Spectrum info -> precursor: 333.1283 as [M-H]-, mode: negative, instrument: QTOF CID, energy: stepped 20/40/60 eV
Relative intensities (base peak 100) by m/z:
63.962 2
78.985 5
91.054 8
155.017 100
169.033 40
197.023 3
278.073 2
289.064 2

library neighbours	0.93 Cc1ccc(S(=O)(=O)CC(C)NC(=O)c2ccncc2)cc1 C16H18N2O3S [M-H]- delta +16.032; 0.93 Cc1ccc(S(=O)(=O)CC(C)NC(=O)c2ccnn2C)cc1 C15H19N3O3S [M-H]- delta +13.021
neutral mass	334.1351
formula	C17H22N2O3S
precursor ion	C17H21N2O3S-
fragments	169.033 C8H9O2S-; 155.017 C7H7O2S-; 91.054 C7H7-; 78.985 CH3O2S-
smiles	Cc1ccc(S(=O)(=O)CC(C)NC(=O)c2ccc(C)n2C)cc1
